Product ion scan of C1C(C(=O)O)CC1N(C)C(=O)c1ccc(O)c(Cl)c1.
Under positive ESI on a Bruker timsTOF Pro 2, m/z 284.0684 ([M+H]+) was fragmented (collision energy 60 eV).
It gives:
m/z, Relative, ion
99.000, 100, C5H4Cl+
126.995, 36, C6H4ClO+
154.990, 36, C7H4ClO2+
72.984, 24, 
91.018, 17, C6H3O+
84.081, 4, C5H10N+
63.023, 2, C5H3+
CCS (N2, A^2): 163.5
